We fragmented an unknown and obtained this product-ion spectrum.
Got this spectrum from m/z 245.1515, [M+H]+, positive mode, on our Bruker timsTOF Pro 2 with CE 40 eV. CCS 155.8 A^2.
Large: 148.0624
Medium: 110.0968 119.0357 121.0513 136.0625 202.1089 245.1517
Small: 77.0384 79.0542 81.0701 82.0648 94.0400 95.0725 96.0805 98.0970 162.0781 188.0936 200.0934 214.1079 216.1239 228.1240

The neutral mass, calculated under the [M+H]+ assumption, is 245.1515 - 1.0073 = 244.1442 Da.
With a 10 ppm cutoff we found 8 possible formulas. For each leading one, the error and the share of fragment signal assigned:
C9H17FN6O -2.3 ppm, 11%
C12H16N6 +2.4 ppm, 93%
C11H20N2O4 +7.8 ppm, 14%
Preferred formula C12H16N6 -- +2.4 ppm, RDBE 8, strongest fragment support.
Interpretation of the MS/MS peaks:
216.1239 C11H14N5+, loss of CH3N
202.1089 C10H12N5+, loss of C2H5N
148.0624 C6H6N5+, loss of C6H11N
136.0625 C5H6N5+, loss of C7H11N; protonated adenine
121.0513 C5H5N4+, loss of C7H12N2
119.0357 C5H3N4+, loss of C7H14N2
110.0968 C7H12N+, loss of C5H5N5
Here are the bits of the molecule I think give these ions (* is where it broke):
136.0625 *N(*)c1ncnc2nc[nH]c12
121.0513 *c1ncnc2nc[nH]c12
119.0357 *c1ncnc2nc[nH]c12
110.0968 *CCC1(C*)CCNC1
Assigned: 6-{2,7-diazaspiro[4.4]nonan-2-yl}-7H-purine / C12H16N6 / c1nc(N2CCC3(CCNC3)C2)c2[nH]cnc2n1
